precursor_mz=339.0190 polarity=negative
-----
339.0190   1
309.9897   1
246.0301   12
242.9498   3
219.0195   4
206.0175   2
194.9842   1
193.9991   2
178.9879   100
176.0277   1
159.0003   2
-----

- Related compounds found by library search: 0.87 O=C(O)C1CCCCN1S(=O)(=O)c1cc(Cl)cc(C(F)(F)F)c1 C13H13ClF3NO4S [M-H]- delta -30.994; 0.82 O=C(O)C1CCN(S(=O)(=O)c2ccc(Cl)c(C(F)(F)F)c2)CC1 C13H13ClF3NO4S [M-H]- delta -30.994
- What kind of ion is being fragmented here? [M-H]-
- Formula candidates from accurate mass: C12H12ClF3N2O2S (+0.8 ppm), C15H8N4O4S (-1.0 ppm), C9H10ClF5N2O4 (+4.0 ppm), C10H17ClF3O3PS (-4.1 ppm), C15H8F4N2OS (-9.0 ppm); 132 CHNOPSFCl formulas within 10 ppm
- Anyone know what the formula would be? C12H12ClF3N2O2S
- Unsaturation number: 6
- In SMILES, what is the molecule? O=S(=O)(NC1C2CNCC21)c1ccc(Cl)cc1C(F)(F)F
- Exam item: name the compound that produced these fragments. N-[(1R,5S,6R)-3-azabicyclo[3.1.0]hexan-6-yl]-4-chloro-2-(trifluoromethyl)benzene-1-sulfonamide
- Instrument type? Bruker timsTOF Pro 2
- Collision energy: 40 eV
- CCS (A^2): 166.0
